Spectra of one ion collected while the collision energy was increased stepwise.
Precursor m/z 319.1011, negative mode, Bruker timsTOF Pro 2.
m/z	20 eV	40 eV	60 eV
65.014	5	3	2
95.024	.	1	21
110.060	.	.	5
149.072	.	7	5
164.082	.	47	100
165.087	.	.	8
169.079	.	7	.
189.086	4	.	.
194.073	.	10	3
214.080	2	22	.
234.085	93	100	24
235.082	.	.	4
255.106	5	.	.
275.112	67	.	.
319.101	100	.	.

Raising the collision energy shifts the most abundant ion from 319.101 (C12H14F3N4O3-) to 164.082 (C8H10N3O-).
ADDUCT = [M-H]-
FRAGMENTS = 275.112 C11H14F3N4O-; 164.082 C8H10N3O-; 95.024 C4H3N2O-
FORMULA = C12H15F3N4O3
SMILES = O=C(O)c1cc(NC(=O)C2CCCN(CC(F)(F)F)C2)n[nH]1
